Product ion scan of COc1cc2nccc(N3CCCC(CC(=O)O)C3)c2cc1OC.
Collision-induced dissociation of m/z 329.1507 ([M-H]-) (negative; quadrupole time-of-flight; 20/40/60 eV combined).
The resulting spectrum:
130.0301 33
157.0413 126
173.0363 40
173.0487 24
185.0353 27
186.0434 109
188.0573 36
188.0718 64
199.0508 28
201.0668 235
255.1141 103
270.1369 106
285.1605 139
297.1240 41
314.1258 43
329.1500 999
Collision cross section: 192.0
